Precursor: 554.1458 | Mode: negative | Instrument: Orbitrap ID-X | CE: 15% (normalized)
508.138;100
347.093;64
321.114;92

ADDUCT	[M+HCOO]-
CANDIDATE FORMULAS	C26H19F4N5O2 (+0.2 ppm), C25H24ClF4N3O2 (-3.4 ppm), C12H26Cl2F5N9O3 (+4.0 ppm), C22H28ClN5O5S (-4.7 ppm), C19H24F4N5O5P (+4.9 ppm); 202 CHNOPSFCl formulas within 5 ppm
FORMULA	C26H19F4N5O2
FRAGMENTS	508.138 C26H18F4N5O2-
SMILES	c12c(-c3ccc(NC(=O)Nc4cccc(C(F)(F)F)c4)cc3F)ccc(-c3ncc(C)[nH]3)c1C(=O)NC2
